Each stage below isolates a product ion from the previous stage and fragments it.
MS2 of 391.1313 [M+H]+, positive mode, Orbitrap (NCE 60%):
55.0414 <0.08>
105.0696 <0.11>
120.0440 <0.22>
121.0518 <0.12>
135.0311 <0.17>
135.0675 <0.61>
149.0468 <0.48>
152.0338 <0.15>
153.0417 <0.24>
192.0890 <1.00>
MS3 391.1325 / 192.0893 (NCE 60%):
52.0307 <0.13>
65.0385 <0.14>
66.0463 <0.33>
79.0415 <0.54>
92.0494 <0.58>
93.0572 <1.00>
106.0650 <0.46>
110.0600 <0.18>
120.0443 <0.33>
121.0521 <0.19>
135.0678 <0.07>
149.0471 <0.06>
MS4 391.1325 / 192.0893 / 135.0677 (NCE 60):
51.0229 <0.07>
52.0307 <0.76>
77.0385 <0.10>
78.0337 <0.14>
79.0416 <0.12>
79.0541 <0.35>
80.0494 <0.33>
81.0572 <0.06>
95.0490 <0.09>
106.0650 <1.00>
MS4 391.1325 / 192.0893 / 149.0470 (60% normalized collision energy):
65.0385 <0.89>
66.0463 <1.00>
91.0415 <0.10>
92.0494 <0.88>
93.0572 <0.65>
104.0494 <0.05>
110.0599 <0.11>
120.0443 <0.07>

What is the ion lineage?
C19H23N2O5S+, minus C9H11O3S gives C10H12N2O2+, minus C2H3NO gives C8H9NO+
C19H23N2O5S+, minus C9H11O3S gives C10H12N2O2+, minus C2H5N gives C8H7NO2+
Formula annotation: C19H22N2O5S
2D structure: COc1cc(C)c(C)cc1S(=O)(=O)Nc1ccc2c(c1)C(=O)N(C)CCO2
